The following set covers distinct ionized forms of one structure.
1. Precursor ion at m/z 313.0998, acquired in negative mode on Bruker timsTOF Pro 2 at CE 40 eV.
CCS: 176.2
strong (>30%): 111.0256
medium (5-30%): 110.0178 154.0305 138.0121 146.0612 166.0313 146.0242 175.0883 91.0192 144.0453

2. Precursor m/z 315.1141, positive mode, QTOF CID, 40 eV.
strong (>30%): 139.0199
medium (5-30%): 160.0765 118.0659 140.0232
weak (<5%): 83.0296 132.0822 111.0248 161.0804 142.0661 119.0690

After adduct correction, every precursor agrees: 314.1071 from 313.0998 as [M-H]-, 314.1068 from 315.1141 as [M+H]+.
formula: C17H15FN2O3
fragments: from the [M+H]+ precursor, 139.0199 C7H4FO2+; 111.0248 C6H4FO+; 83.0296 C5H4F+
smiles: O=C1CC(CNC(=O)c2ccc(O)cc2F)c2ccccc2N1
name: 2-fluoro-4-hydroxy-N-[(2-oxo-1,2,3,4-tetrahydroquinolin-4-yl)methyl]benzamide
